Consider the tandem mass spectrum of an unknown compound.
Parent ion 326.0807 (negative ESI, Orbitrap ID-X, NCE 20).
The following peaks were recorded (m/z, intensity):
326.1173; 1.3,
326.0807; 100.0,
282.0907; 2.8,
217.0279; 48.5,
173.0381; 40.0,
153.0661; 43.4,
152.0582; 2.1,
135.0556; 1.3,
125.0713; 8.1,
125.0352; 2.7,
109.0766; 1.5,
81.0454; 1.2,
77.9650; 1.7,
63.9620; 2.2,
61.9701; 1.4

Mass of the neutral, [M-H]- basis: 326.0807 + 1.0073 = 327.0880 Da
Accurate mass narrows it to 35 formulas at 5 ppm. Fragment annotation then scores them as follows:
C8H18ClN7O3S -0.2 ppm, 100%
C11H19F2N3O2S2 -2.1 ppm, 100%
C13H17N3O5S -2.8 ppm, 100%
Coverage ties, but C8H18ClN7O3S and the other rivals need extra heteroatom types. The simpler C13H17N3O5S is right (-2.8 ppm; RDBE 7).
Can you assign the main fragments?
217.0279 C7H9N2O4S-, loss of C6H7NO
173.0381 C6H9N2O2S-, loss of C7H7NO3
153.0661 C7H9N2O2-, loss of C6H7NO3S
125.0713 C6H9N2O-, loss of C7H7NO4S
Annotated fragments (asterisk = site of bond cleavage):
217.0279 *OC(=O)C1=CN(CC)S(=O)(=O)N=C1C
173.0381 *C1=CN(CC)S(=O)(=O)N=C1C
Verdict: (3,5-DIMETHYL-4-ISOXAZOLYL)METHYL 2-ETHYL-5-METHYL-2H-1,2,6-THIADIAZINE-4-CARBOXYLATE 1,1-DIOXIDE, formula C13H17N3O5S, SMILES CCN1C=C(C(=O)OCc2c(C)noc2C)C(C)=NS1(=O)=O.
